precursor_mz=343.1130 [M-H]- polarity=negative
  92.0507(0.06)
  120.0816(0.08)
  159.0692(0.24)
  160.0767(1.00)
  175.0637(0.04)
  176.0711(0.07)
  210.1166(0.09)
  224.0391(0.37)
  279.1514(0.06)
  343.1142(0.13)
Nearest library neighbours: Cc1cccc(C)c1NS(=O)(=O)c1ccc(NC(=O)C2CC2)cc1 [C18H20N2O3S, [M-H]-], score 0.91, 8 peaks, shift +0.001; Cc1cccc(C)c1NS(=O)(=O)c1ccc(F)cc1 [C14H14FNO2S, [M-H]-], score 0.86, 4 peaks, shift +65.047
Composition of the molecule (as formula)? C18H20N2O3S
2D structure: Cc1ccc(NS(=O)(=O)c2ccc(NC(=O)C3CC3)cc2)c(C)c1
Exam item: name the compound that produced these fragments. N-{4-[(2,4-dimethylphenyl)sulfamoyl]phenyl}cyclopropanecarboxamide
Instrument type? Bruker timsTOF Pro 2
Collision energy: 40 eV
CCS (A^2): 185.6
